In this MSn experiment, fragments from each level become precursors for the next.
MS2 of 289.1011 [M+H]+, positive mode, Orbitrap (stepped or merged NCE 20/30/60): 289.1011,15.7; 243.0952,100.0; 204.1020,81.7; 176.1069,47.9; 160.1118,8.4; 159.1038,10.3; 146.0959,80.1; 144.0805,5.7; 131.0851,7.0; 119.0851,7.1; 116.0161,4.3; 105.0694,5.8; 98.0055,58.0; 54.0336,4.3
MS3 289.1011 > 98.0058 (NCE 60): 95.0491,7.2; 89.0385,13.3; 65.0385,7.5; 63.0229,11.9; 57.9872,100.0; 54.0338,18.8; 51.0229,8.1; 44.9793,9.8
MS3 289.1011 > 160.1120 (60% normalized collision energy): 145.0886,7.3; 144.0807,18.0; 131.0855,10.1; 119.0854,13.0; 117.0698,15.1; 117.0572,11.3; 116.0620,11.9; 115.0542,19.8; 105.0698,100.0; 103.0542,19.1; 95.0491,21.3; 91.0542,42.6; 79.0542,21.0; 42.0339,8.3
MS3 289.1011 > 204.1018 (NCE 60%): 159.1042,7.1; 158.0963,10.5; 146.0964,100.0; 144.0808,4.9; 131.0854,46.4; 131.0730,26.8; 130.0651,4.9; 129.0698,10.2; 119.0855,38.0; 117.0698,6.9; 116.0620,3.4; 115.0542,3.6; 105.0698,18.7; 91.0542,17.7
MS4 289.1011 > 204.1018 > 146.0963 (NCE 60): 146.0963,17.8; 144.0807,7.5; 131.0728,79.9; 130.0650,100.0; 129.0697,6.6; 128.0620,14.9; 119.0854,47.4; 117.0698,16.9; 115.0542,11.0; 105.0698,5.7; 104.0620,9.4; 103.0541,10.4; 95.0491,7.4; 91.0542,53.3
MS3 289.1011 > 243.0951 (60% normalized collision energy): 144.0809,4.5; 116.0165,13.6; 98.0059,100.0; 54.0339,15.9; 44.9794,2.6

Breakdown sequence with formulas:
C15H17N2O2S+ -(C11H13NO2)-> C4H4NS+
C15H17N2O2S+ -(C4H3NO2S)-> C11H14N+
C15H17N2O2S+ -(C3H3NS)-> C12H14NO2+ -(C2H2O2)-> C10H12N+
C15H17N2O2S+ -(CH2O2)-> C14H15N2S+
1. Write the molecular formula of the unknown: C15H16N2O2S
2. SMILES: Cc1cccc2c1CCN(Cc1nccs1)C2C(=O)O
